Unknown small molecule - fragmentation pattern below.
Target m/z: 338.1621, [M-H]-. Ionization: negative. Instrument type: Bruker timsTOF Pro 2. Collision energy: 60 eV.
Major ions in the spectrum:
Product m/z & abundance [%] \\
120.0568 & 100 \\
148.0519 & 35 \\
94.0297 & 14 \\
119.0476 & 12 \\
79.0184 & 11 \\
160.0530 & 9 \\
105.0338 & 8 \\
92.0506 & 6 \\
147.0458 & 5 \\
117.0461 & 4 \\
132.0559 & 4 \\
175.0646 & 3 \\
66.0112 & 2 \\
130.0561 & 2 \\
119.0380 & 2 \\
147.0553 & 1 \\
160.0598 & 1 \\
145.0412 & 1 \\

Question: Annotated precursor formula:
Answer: C18H20N5O2-
Question: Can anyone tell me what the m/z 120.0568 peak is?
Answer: C6H6N3-
Question: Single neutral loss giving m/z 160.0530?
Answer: C10H14N2O
Question: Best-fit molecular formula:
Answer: C18H21N5O2
Question: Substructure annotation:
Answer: amide; aniline nitrogen; benzene ring; furan
Question: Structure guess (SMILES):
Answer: c1c(NC(C)C)cccc1C(=O)NCCc1nnc(-c2ccco2)[nH]1
